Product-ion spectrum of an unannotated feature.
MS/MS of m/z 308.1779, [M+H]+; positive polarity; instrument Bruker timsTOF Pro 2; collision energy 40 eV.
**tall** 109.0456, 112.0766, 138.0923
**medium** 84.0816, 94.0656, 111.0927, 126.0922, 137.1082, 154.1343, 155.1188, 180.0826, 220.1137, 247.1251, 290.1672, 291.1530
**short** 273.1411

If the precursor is [M+H]+, then M = 308.1779 - 1.0073 = 307.1706 Da.
Tolerance 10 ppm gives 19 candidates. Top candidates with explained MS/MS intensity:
C16H22FN3O2 +3.3 ppm, 97%
C9H19F2N9O +8.3 ppm, 93%
C11H25N5O3S +9.2 ppm, 81%
Evidence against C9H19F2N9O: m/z 291.1530 is matched only by C16H20FN2O2+ from C16H22FN3O2.
best_formula=C16H22FN3O2 ppm_error=+3.3 rdbe=7
Major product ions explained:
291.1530 C16H20FN2O2+, loss of ammonia (H3N)
290.1672 C16H21FN3O+, loss of water (H2O)
180.0826 C10H11FNO+, loss of C6H12N2O
155.1188 C8H15N2O+, loss of C8H8FNO
126.0922 C7H12NO+, loss of C9H11FN2O
112.0766 C6H10NO+, loss of C10H13FN2O
111.0927 C6H11N2+, loss of C10H12FNO2
109.0456 C7H6F+, loss of C9H17N3O2; fluorobenzyl
84.0816 C5H10N+, loss of C11H13FN2O2; tetrahydropyridinium (piperidine type)
Final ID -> c1cc(F)cc(CC(=O)N2CCCC(C(=O)NCCN)C2)c1 | C16H22FN3O2
